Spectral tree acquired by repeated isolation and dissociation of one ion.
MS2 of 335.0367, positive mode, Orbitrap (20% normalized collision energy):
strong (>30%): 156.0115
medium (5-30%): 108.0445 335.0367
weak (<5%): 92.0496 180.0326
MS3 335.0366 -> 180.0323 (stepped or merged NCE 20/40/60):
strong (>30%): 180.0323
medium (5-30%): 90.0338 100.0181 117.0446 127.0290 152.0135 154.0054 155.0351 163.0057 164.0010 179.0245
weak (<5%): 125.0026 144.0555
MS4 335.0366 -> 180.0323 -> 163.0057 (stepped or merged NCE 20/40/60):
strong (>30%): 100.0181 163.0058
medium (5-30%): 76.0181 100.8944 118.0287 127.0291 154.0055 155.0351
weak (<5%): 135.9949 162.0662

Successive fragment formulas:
C14H12ClN4O2S+ -(C6H5NO2S)-> C8H7ClN3+ -(H3N)-> C8H4ClN2+
Question: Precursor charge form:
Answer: [M+H]+
Question: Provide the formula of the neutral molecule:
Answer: C14H11ClN4O2S
Question: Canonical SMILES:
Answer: Nc1ccc(S(=O)(=O)Nc2cnc3c(Cl)cccc3n2)cc1
Question: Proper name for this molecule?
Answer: Chlorsulfaquinoxaline
